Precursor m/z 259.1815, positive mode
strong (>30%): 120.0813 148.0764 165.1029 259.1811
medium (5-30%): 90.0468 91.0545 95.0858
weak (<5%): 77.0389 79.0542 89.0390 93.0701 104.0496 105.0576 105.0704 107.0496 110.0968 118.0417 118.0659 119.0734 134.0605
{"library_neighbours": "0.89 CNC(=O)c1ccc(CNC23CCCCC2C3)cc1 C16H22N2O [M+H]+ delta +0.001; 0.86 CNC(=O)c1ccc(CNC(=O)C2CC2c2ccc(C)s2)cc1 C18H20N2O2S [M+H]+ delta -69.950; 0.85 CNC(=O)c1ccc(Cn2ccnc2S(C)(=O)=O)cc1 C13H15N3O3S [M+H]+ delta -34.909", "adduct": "[M+H]+", "neutral_mass": "258.1732", "formula": "C16H22N2O", "smiles": "c1cc(C(=O)NC)ccc1CNC1CC2CCC1C2", "name": "4-[({bicyclo[2.2.1]heptan-2-yl}amino)methyl]-N-methylbenzamide", "instrument": "Bruker timsTOF Pro 2", "collision_energy": "stepped 20/40/60 eV"}
